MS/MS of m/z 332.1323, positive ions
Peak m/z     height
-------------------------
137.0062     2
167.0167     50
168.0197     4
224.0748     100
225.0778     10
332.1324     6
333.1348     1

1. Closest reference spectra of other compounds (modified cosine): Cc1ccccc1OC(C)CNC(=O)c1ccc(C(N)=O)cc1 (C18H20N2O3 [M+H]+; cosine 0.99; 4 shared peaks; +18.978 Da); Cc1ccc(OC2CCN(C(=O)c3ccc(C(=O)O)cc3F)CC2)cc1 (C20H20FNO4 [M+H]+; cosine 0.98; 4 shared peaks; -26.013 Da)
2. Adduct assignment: [M+H]+
3. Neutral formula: C18H21NO3S
4. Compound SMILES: O(c1cccc(C)c1)C(C)CNC(=O)c1cc2c(s1)CCOC2
5. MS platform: Bruker timsTOF Pro 2
6. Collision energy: 20 eV
7. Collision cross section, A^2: 185.6
